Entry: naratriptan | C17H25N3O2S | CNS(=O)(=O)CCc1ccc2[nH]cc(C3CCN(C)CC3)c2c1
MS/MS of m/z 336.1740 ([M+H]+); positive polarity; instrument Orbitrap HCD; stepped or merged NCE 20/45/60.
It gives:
98.0962 [1.00]
336.1743 [0.36]
70.0649 [0.33]
55.0541 [0.20]
96.0806 [0.09]
44.0494 [0.08]
210.1282 [0.04]
42.0338 [0.04]
241.1705 [0.03]
132.0807 [0.02]
134.0964 [0.02]
